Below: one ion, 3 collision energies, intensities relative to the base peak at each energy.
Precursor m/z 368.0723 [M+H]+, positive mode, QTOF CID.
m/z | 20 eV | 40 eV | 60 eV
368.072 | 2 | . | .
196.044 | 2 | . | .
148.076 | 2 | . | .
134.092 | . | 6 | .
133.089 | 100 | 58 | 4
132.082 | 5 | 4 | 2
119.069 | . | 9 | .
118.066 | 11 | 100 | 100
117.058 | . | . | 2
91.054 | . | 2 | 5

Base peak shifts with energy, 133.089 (C9H11N+) first, then 118.066 (C8H8N+) at the top of the ramp.
- Identify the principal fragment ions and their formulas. 133.089 C9H11N+, 118.066 C8H8N+
- What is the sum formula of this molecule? C17H18ClNO4S
- Report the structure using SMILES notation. COc1cc(S(=O)(=O)N2c3ccccc3CC2C)c(OC)cc1Cl
